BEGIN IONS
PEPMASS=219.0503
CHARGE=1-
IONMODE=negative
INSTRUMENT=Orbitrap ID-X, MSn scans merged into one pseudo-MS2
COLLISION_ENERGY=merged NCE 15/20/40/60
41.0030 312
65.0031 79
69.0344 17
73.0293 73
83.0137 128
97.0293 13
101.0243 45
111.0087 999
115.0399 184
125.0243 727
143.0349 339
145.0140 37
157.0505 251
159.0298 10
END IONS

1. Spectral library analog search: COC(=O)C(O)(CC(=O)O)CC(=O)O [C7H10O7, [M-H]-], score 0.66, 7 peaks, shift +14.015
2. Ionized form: [M-H]-
3. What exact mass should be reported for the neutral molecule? 220.0583
4. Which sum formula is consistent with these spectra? C8H12O7
5. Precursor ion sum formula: C8H11O7-
6. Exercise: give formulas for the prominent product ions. 157.0505 C7H9O4-, 143.0349 C6H7O4-, 125.0243 C6H5O3-, 111.0087 C5H3O3-, 41.0030 C2HO-
7. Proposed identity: dimethyl
8. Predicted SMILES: COC(=O)CC(O)(CC(=O)O)C(=O)OC
